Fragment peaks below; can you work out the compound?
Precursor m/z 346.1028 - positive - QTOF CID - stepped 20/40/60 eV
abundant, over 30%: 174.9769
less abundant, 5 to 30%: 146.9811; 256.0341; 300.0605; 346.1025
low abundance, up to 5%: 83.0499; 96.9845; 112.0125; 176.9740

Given [M+H]+, one obtains M = 346.1028 - 1.0073 = 345.0955 Da.
82 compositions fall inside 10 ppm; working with C16H18ClF2NO3 (+3.5 ppm; RDBE 7).
Key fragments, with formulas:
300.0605 C14H13ClF2NO2+, loss of ethanol (C2H6O)
256.0341 C12H9ClF2NO+, loss of C4H10O2
174.9769 C7H2ClF2O+, loss of C9H17NO2
146.9811 C6H2ClF2+, loss of C10H17NO3
83.0499 C5H7O+, loss of C11H12ClF2NO2
Substructures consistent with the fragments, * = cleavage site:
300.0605 *C(=O)CC1CCN(C(=O)c2cc(F)c(Cl)cc2F)CC1
256.0341 *C1CCN(C(=O)c2cc(F)c(Cl)cc2F)CC1
174.9769 *C(=O)c1cc(F)c(Cl)cc1F
146.9811 *c1cc(F)c(Cl)cc1F
The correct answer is ethyl 2-[1-(4-chloro-2,5-difluorobenzoyl)piperidin-4-yl]acetate, C16H18ClF2NO3, SMILES CCOC(=O)CC1CCN(C(=O)c2cc(F)c(Cl)cc2F)CC1.
